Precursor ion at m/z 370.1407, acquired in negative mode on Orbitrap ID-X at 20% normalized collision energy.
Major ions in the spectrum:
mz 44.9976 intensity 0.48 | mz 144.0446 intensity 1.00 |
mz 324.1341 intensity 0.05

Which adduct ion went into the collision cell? [M+HCOO]-
Calculate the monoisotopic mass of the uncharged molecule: 325.1426
Which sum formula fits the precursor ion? C19H20N3O5-
Assign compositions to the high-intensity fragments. 324.1341 C18H18N3O3-
Write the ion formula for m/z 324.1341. C18H18N3O3-
Which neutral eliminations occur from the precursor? CH2O2 (formic acid from the adduct) to 324.1341
Which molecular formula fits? C18H19N3O3
Degree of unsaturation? 11
Please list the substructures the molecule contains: amide; alcohol; benzene ring
Report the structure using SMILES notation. Cn1cccc1C(O)CCNC(=O)c1cc(-c2ccccc2)on1
